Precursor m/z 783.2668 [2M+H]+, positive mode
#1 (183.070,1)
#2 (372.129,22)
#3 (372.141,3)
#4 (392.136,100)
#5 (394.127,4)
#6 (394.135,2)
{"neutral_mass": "391.1290", "formula": "C15H20F3N5O2S", "groups": "sulfonamide, imidazole, trifluoromethyl", "smiles": "C(NS(=O)(=O)c1cn(C(C)C)cn1)C1CCc2nc(C(F)(F)F)cn2C1", "instrument": "Bruker timsTOF Pro 2", "collision_energy": "stepped 20/40/60 eV", "ccs": "260.4"}
